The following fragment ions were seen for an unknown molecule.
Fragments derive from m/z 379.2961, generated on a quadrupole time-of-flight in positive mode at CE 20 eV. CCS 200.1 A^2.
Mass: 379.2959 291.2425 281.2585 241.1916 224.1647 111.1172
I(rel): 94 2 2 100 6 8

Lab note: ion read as [M+H]+, so M = 379.2961 - 1.0073 = 378.2888 Da.
19 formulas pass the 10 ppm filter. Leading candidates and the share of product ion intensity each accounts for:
C15H38N8OS -0.3 ppm, 98%
C22H38N2O3 +1.5 ppm, 100%
C16H39N6O2P +4.3 ppm, 95%
C18H34N8O +8.6 ppm, 100%
Tied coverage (C22H38N2O3 / C18H34N8O). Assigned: C22H38N2O3 | +1.5 ppm | RDBE 5
Peak-by-peak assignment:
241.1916 C13H25N2O2+, loss of C9H14O
224.1647 C13H22NO2+, loss of C9H17NO
111.1172 C8H15+, loss of C14H24N2O3
The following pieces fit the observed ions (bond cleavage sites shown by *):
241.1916 *NCC1CCC(CNC(=O)C2CCCO2)CC1
224.1647 *CC1CCC(CNC(=O)C2CCCO2)CC1
111.1172 *C1CCC(CC)CC1
Structure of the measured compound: N-{[(1r,4r)-4-({[(1s,4r)-4-ethylcyclohexyl]formamido}methyl)cyclohexyl]methyl}oxolane-2-carboxamide, C22H38N2O3, CCC1CCC(C(=O)NCC2CCC(CNC(=O)C3CCCO3)CC2)CC1.
